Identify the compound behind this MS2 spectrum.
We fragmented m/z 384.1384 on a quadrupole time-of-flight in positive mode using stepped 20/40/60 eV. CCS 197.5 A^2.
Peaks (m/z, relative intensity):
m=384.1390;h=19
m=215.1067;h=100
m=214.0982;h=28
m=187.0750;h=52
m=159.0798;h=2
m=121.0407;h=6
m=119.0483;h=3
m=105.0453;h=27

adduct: [M+H]+
formula: C20H21N3O3S
smiles: Cc1ccc(C)c(S(=O)(=O)C2(c3nc(-c4ccncc4)no3)CCCC2)c1
